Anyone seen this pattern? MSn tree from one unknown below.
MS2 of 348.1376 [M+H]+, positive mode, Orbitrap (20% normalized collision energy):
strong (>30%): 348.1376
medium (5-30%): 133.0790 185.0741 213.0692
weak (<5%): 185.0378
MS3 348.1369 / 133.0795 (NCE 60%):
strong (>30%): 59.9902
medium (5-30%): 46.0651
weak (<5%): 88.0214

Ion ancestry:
C17H22N3O3S+, minus C12H9NO3 gives C5H13N2S+
Q: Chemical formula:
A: C17H21N3O3S
Q: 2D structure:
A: C(C)(=O)c1ccc(NC(=O)CC2SC(=NCC)N(CC)C2=O)cc1
